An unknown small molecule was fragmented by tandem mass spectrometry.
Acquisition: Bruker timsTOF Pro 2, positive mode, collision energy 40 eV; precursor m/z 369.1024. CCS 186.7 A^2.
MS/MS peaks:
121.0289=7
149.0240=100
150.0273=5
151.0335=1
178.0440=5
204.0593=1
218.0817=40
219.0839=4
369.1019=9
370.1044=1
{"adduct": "[M+H]+", "neutral_mass": "368.0943", "precursor_ion": "C18H17N4O3S+", "fragments": "218.0817 C12H12NO3+, 178.0440 C8H8N3S+, 149.0240 C8H5O3+, 121.0289 C7H5O2+", "formula": "C18H16N4O3S", "rdbe": "13", "groups": "amide; benzene ring; piperazine; thiophene; pyrimidine", "smiles": "O=C(c1ccc2c(c1)OCO2)N1CCN(c2ncnc3ccsc23)CC1"}
